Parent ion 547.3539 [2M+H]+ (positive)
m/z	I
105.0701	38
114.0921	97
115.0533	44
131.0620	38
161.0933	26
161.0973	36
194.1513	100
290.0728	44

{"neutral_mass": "273.1729", "formula": "C17H23NO2", "fragments": "161.0973 C11H13O+, 115.0533 C9H7+, 114.0921 C6H12NO+, 105.0701 C8H9+", "rdbe": "7", "smiles": "CC1(C)CC1C(=O)NC1(c2ccccc2)CCOCC1", "instrument": "Bruker timsTOF Pro 2", "collision_energy": "60 eV", "ccs": "241.8"}
